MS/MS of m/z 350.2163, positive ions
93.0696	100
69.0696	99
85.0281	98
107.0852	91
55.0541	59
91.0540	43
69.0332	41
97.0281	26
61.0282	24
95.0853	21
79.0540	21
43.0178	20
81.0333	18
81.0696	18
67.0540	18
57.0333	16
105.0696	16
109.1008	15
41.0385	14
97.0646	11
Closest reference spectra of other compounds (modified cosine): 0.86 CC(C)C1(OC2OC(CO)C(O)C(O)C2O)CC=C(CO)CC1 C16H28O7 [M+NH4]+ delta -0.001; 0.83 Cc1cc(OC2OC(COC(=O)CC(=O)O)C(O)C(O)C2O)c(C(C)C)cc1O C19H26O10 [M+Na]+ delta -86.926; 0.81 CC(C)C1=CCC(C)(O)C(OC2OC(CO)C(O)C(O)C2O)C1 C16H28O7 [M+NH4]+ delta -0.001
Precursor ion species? [M+NH4]+
Formulas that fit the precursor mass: C16H28O7 (-3.1 ppm), C18H22F2N4 (+3.7 ppm), C14H27F3O5 (+4.3 ppm); 17 CHNOPSFCl formulas within 5 ppm
Write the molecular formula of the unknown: C16H28O7
Major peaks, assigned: 93.0696 C7H9+, 85.0281 C4H5O2+, 69.0696 C5H9+
Which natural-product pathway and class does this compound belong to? Terpenoids / Monoterpenoids
Suggested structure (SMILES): CC(C)=CCC(O)C(C)=CCOC1OC(CO)C(O)C(O)C1O
What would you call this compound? Rosiridin
Source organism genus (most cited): Rhodiola
Instrument: Orbitrap ID-X
CE: NCE 60%
